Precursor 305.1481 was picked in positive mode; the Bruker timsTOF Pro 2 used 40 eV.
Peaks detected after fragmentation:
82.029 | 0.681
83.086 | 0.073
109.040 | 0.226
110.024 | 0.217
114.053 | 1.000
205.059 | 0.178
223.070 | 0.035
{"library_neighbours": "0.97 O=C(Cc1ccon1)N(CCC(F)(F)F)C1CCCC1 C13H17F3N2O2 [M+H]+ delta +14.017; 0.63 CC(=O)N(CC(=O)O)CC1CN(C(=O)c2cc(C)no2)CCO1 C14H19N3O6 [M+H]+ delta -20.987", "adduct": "[M+H]+", "neutral_mass": "304.1399", "formula": "C14H19F3N2O2", "fragments": "114.053 C3H7F3N+, 109.040 C5H5N2O+, 82.029 C4H4NO+", "groups": "amide; trifluoromethyl", "smiles": "O=C(Cc1ccon1)N(CCC(F)(F)F)C1CCCCC1"}
